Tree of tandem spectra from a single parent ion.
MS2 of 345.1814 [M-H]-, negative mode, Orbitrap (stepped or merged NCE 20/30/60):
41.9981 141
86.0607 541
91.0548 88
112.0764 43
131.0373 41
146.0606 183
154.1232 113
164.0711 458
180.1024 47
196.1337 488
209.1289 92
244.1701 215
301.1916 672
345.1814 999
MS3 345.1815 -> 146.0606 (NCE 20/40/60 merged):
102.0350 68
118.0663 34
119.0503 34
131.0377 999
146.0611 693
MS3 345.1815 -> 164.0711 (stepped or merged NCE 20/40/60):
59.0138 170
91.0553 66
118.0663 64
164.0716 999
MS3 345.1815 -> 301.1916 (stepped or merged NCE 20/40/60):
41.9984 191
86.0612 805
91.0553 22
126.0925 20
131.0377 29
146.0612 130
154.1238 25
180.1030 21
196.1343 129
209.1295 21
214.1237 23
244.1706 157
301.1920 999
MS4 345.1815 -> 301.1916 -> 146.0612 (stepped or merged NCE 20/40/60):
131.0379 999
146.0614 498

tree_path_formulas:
C19H25N2O4- -(C10H17NO3)-> C9H8NO-
C19H25N2O4- -(C10H15NO2)-> C9H10NO2-
C19H25N2O4- -(CO2)-> C18H25N2O2- -(C9H17NO)-> C9H8NO-
So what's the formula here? C19H26N2O4. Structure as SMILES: CC(C)C(=O)N1CCC(C(=O)N(CC(=O)O)Cc2ccccc2)CC1.
